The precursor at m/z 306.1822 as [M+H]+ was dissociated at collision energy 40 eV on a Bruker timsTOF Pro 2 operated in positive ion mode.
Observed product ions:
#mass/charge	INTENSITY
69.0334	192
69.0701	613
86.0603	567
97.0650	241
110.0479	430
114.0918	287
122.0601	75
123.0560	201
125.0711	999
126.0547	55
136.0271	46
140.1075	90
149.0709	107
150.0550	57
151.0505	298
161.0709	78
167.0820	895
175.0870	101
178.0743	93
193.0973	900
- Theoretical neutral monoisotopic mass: 305.1739
- Formulas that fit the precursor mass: C16H23N3O3 (+3.2 ppm), C14H25F2N3S (+3.9 ppm), C13H27N3O3S (-7.8 ppm); 17 CHNOPSFCl formulas within 10 ppm
- From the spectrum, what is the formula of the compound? C16H23N3O3
- Assign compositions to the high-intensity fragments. 193.0973 C10H13N2O2+; 167.0820 C8H11N2O2+; 125.0711 C6H9N2O+
- Can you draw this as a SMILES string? COc1ccc(NC(=O)CC(C)NC(=O)C2CCCC2)cn1
